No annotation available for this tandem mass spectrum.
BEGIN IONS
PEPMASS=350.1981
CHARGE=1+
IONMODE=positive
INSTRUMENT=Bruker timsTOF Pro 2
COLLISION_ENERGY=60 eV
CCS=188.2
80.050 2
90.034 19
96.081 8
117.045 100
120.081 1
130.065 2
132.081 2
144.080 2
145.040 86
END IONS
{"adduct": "[M+H]+", "neutral_mass": "349.1903", "precursor_ion": "C20H24N5O+", "fragments": "145.040 C8H5N2O+; 117.045 C7H5N2+; 96.081 C6H10N+; 90.034 C6H4N+", "formula": "C20H23N5O", "rdbe": "12", "groups": "amide; tertiary amine; benzene ring; pyridine; pyrrolidine; imidazole", "smiles": "CN(CC1CCN(C)C1c1cccnc1)C(=O)c1ccc2[nH]cnc2c1"}
